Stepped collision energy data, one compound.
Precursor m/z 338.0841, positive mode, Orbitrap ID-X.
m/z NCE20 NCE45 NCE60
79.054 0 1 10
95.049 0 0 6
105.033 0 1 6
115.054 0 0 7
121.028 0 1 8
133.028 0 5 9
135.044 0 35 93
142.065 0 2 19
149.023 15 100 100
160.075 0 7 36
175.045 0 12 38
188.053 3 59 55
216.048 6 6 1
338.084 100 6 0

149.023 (C8H5O3+) becomes the base peak at high energy, while 338.084 (C19H16NO3S+) holds that role at low energy.
Q: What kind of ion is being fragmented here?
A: [M+H]+
Q: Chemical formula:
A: C19H15NO3S
Q: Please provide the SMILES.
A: Cc1cc(SCC(=O)c2ccc3c(c2)OCO3)nc2ccccc12
